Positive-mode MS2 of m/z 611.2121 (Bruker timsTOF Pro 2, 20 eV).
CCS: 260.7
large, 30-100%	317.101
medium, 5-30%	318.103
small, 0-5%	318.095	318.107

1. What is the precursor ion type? [2M+Na]+
2. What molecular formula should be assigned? C16H14N4O2
3. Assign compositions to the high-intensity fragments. 317.101 C16H14N4NaO2+
